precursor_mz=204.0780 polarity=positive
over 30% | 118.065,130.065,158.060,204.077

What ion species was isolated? [M]+. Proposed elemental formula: C12H12O3. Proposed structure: c1(C)cc2c(CC(=O)O)coc2cc1C. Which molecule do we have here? (5,6-Dimethyl-benzofuran-3-yl)-acetic acid. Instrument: Orbitrap ID-X. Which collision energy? 20% (normalized).
